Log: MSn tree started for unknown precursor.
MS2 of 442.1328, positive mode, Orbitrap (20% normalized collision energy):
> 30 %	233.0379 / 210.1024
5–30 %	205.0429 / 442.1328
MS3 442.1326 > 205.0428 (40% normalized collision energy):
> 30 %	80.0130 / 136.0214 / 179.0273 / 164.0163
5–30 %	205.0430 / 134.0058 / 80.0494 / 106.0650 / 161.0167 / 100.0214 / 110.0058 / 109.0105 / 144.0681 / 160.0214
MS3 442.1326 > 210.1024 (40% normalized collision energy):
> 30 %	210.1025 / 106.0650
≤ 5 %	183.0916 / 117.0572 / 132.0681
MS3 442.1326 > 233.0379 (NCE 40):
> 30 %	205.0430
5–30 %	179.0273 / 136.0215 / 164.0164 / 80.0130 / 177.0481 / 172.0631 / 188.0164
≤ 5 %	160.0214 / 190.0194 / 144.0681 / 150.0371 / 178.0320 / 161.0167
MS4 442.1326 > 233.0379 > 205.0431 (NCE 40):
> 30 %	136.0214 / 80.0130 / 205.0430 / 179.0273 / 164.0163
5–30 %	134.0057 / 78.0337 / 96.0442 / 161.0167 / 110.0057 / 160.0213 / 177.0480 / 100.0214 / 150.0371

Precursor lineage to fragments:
C24H20N5O2S+ -(C14H11N3O)-> C10H9N2OS+
C24H20N5O2S+ -(C11H8N2O2S)-> C13H12N3+
C24H20N5O2S+ -(C13H11N3)-> C11H9N2O2S+ -(CO)-> C10H9N2OS+
Q: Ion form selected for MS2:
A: [M+H]+
Q: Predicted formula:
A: C24H19N5O2S
Q: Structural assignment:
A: CC(C(=O)Nc1ccccc1-c1cn2ccccc2n1)n1nc(-c2cccs2)ccc1=O
